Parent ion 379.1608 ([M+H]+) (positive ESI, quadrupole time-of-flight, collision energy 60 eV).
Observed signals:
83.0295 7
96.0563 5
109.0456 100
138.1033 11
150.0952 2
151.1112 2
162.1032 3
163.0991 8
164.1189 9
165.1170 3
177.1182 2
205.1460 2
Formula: C18H23FN4O2S
Smiles: O=S(=O)(Cc1ccccc1F)N1CCCC1c1nnc2n1CCCCC2
